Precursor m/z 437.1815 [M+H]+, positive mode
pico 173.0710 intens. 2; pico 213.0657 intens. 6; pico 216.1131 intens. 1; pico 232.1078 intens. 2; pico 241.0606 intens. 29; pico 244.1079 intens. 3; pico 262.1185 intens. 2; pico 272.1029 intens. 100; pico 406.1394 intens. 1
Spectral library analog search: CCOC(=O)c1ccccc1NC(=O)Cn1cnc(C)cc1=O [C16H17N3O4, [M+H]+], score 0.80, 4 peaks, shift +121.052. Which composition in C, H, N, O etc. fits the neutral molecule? C23H24N4O5. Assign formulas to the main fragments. 272.1029 C14H14N3O3+; 244.1079 C13H14N3O2+; 241.0606 C13H9N2O3+; 213.0657 C12H9N2O2+. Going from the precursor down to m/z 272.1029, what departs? C9H11NO2. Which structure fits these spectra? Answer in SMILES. CCOC(=O)c1cccc(NC(=O)Cn2c(=O)c(CCC(=O)NC)nc3ccccc32)c1. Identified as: ETHYL 3-(2-{3-[2-(METHYLCARBAMOYL)ETHYL]-2-OXO-1,2-DIHYDROQUINOXALIN-1-YL}ACETAMIDO)BENZOATE. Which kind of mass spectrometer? Orbitrap ID-X. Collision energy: NCE 20%.
